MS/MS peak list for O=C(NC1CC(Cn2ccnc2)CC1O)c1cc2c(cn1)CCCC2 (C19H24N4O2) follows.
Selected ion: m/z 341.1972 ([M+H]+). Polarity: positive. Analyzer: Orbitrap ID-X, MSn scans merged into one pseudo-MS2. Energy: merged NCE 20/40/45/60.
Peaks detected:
105.070 206
131.060 236
150.091 999
159.092 554
178.086 519
255.149 170
273.160 129
341.198 323
